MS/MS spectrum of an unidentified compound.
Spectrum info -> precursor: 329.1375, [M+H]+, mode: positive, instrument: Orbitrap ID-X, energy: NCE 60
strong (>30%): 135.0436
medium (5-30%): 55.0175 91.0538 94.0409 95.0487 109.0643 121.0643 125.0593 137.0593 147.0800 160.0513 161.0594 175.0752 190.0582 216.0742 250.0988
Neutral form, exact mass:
328.1311
Which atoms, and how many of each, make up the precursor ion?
C19H21O5+
Note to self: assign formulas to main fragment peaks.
250.0988 C17H14O2+, 175.0752 C11H11O2+, 161.0594 C10H9O2+, 147.0800 C10H11O+, 137.0593 C8H9O2+, 135.0436 C8H7O2+, 109.0643 C7H9O+, 91.0538 C7H7+
Formula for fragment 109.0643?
C7H9O+
Neutral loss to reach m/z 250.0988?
C2H7O3
Notable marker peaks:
135.0436 = methylenedioxybenzyl or methoxybenzoyl; 91.0538 = benzyl/tropylium
Best-fit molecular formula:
C19H20O5
How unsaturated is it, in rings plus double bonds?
10
Chemotaxonomic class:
Phenylpropanoids and polyketides / Stilbenes
Predicted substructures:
carboxylic acid, ketone, methoxy, benzene ring
Compound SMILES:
COc1ccc(C(=O)C(CCC(=O)O)c2ccc(OC)cc2)cc1
